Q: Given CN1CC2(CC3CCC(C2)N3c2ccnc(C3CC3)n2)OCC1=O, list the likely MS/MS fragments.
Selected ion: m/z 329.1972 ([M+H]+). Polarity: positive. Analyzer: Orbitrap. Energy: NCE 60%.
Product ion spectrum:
329.1968 | 999 [C18H25N4O2+]
136.0863 | 402 [C7H10N3+]
202.1332 | 222 [C12H16N3+]
105.0693 | 146 [C8H9+]
162.1025 | 103 [C9H12N3+]
136.1114 | 73 [C9H14N+]
126.0544 | 60 [C6H8NO2+]
